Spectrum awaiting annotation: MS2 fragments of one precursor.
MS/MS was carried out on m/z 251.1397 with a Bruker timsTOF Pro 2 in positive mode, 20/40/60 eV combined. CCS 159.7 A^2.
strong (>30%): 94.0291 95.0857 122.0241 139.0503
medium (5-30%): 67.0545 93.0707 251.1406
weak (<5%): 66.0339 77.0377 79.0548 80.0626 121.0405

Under [M+H]+, neutral M equals 251.1397 - 1.0073 = 250.1324 Da.
Within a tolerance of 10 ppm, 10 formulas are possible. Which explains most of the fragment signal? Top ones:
C13H18N2O3 +2.7 ppm, 100%
C8H19ClN6O +6.1 ppm, 75%
C7H19N6O2P +6.8 ppm, 61%
C11H15FN6 -7.2 ppm, 52%
Fragment-based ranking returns C13H18N2O3; error = +2.7 ppm, RDBE = 6.
Major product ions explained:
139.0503 C6H7N2O2+, loss of C7H12O
122.0241 C6H4NO2+, loss of C7H15NO
95.0857 C7H11+, loss of C6H8N2O3
94.0291 C5H4NO+, loss of C8H15NO2
67.0545 C5H7+, loss of C8H12N2O3
Structure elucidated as O=C(NC1CCC(CO)CC1)c1ncccc1O; its formula is C13H18N2O3.
